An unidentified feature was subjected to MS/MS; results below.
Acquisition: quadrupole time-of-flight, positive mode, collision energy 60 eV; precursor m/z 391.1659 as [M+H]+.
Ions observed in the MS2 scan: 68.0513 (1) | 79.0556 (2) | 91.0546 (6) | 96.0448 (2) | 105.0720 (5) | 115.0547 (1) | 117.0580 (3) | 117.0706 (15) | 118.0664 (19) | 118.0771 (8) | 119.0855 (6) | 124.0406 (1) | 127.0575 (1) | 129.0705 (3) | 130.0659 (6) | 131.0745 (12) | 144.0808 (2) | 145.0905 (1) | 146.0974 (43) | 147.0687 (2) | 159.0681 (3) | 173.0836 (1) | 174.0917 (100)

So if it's [M+H]+, the molecule itself is 391.1659 - 1.0073 = 390.1586 Da.
Elemental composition C23H22N2O4 (+1.7 ppm, RDBE 14), picked from 123 formulas within 10 ppm.
Major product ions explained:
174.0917 C11H12NO+, loss of C12H11NO3
146.0974 C10H12N+, loss of C13H11NO4
131.0745 C9H9N+, loss of C14H14NO4
118.0664 C8H8N+, loss of C15H15NO4
117.0706 C9H9+, loss of C14H14N2O4
Possible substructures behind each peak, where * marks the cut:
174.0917 *C(C)c1ccc2c(c1)CC(=O)N2C
Everything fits N-[1-(1-methyl-2-oxo-2,3-dihydro-1H-indol-5-yl)ethyl]-3-(phenoxymethyl)furan-2-carboxamide, C23H22N2O4, SMILES c1ccc(OCc2ccoc2C(=O)NC(C)c2ccc3c(c2)CC(=O)N3C)cc1.
